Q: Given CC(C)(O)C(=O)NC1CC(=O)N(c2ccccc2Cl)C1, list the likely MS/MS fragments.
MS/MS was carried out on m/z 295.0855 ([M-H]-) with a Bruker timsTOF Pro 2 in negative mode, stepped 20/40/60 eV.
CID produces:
102.0563 <100>
167.0379 <36>
192.0203 <6>
295.0863 <42>
Ion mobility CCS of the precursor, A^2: 171.2
